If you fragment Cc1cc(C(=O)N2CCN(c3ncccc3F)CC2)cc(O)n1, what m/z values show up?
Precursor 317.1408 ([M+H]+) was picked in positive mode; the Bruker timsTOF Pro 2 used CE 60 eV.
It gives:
65.039 (4), 67.019 (17), 76.019 (3), 78.035 (3), 80.050 (52), 83.061 (3, C4H7N2+), 84.069 (5, C4H8N2+), 92.050 (4), 96.025 (28, C5H3FN+), 98.041 (3, C5H5FN+), 108.045 (100, C6H6NO+), 112.056 (8), 113.052 (18, C5H6FN2+), 119.061 (5, C7H7N2+), 125.051 (9, C6H6FN2+), 132.056 (4), 136.040 (17, C7H6NO2+), 137.050 (10, C7H6FN2+), 139.067 (20, C7H8FN2+), 143.061 (3, C9H7N2+)
Collision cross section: 172.7
